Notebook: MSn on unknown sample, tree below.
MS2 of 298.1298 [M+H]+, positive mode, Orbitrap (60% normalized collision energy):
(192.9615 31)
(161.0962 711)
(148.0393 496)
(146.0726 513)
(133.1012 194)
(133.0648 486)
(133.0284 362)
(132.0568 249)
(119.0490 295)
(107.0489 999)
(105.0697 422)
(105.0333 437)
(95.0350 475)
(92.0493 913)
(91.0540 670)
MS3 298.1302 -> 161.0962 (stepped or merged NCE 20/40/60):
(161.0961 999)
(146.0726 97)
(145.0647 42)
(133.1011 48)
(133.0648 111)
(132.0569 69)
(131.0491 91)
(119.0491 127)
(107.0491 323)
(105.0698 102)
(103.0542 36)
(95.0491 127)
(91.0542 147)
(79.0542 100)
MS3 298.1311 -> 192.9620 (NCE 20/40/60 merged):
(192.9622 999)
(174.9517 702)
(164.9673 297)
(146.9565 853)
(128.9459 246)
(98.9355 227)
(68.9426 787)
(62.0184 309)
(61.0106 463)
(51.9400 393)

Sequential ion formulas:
C15H16N5O2+ -(C4H3N5O)-> C11H13O+
Formula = C15H15N5O2
Smiles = CC1(C)CC(c2nc(-c3ncn[nH]3)no2)c2ccccc2O1
